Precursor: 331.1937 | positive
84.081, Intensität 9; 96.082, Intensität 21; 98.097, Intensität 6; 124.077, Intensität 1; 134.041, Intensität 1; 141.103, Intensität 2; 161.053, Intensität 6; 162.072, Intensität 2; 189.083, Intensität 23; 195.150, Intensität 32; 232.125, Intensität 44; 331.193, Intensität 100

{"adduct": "[M+H]+", "candidate_formulas": "C18H23FN4O (+2.5 ppm), C10H22N10O3 (-3.7 ppm), C17H31ClN2S (-9.8 ppm); 29 CHNOPSFCl formulas within 10 ppm", "formula": "C18H23FN4O", "diagnostic_ions": "84.081 = tetrahydropyridinium (piperidine type)", "smiles": "N#Cc1cc(F)ccc1NC1CCN(CC(=O)N2CCCC2)CC1", "instrument": "Bruker timsTOF Pro 2", "collision_energy": "20/40/60 eV combined", "ccs": "183.1"}
